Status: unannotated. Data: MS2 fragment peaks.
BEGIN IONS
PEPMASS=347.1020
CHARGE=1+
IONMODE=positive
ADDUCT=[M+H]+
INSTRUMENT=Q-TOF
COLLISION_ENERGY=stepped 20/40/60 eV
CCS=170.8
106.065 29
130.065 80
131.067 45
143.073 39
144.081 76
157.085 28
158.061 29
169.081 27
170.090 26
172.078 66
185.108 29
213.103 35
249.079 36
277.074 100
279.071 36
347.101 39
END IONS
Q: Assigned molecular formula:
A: C15H15ClN6O2
Q: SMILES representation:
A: Cc1noc(Cl)c1CCC(=O)Nc1cccc(Cc2nn[nH]n2)c1
